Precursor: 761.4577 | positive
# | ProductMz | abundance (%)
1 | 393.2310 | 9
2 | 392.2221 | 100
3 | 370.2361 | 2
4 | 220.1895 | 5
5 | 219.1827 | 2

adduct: [2M+Na]+
neutral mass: 369.2340
formula: C18H29F2N5O
precursor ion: C36H58F4N10NaO2+
name: N-[1-(2,2-difluoroethyl)-1H-pyrazol-4-yl]-3-[(4-methylpiperidin-1-yl)methyl]piperidine-1-carboxamide
smiles: CC1CCN(CC2CCCN(C(=O)Nc3cnn(CC(F)F)c3)C2)CC1
instrument: Bruker timsTOF Pro 2
collision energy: 40 eV
ccs: 271.0
